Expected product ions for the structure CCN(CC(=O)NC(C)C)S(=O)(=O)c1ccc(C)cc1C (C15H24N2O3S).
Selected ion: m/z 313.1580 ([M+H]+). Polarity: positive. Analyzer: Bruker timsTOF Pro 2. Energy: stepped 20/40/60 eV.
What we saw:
strong: 105.071 [C8H9+] 169.033 [C8H9O2S+] 226.090 [C11H16NO2S+]. medium: 77.040 [C6H5+] 79.056 103.056 [C8H7+] 313.160 [C15H25N2O3S+]. weak: 207.081.
